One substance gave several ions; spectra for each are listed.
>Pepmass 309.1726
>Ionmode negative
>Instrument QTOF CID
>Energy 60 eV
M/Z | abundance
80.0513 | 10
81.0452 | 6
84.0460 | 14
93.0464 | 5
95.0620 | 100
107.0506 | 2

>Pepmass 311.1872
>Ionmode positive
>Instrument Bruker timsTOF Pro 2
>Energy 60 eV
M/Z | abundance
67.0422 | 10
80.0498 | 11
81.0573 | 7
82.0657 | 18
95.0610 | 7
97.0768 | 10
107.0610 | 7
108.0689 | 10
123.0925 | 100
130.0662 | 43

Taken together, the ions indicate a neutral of 310.1799 from 309.1726 as [M-H]-, 310.1799 from 311.1872 as [M+H]+.
Question: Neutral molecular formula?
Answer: C18H22N4O
Question: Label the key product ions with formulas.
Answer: from the [M-H]- precursor, 95.0620 C5H7N2-; 93.0464 C5H5N2-; 84.0460 C4H6NO-; 81.0452 C4H5N2-; 80.0513 C5H6N-
Question: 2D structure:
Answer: Cc1c(C(C)NC(=O)CCc2c[nH]c3ccccc23)cnn1C
Question: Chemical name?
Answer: N-[1-(1,5-dimethyl-1H-pyrazol-4-yl)ethyl]-3-(1H-indol-3-yl)propanamide
